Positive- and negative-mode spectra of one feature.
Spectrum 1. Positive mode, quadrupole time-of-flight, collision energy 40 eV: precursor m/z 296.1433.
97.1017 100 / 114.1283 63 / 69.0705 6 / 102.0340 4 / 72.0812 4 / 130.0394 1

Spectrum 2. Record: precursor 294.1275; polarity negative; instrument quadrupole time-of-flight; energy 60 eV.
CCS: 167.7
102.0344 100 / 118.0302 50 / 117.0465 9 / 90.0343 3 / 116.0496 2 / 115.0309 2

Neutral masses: 295.1360 from 296.1433 as [M+H]+; 295.1348 from 294.1275 as [M-H]-.
formula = C14H21N3O2S
fragments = from the [M-H]- precursor, 102.0344 C7H4N-
smiles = CC(C)CC(C)(CN)NS(=O)(=O)c1ccc(C#N)cc1
name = N-(1-amino-2,4-dimethylpentan-2-yl)-4-cyanobenzene-1-sulfonamide
